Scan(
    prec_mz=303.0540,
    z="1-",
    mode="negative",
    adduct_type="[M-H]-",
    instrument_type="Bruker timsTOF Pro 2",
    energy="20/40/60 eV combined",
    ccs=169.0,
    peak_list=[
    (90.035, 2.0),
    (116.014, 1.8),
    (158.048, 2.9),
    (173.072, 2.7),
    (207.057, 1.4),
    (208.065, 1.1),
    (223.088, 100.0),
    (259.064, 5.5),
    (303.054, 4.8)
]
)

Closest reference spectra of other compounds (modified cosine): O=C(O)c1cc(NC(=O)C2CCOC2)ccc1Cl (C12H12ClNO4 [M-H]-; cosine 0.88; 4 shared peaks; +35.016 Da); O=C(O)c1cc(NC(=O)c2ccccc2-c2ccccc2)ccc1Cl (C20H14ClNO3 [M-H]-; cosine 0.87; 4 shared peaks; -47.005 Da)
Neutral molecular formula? C15H13ClN2O3
Formula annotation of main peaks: 259.064 C14H12ClN2O-, 223.088 C14H11N2O-
Neutral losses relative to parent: CO2 (carbon dioxide) to 259.064
Putative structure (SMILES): CNc1ccccc1C(=O)Nc1ccc(Cl)c(C(=O)O)c1
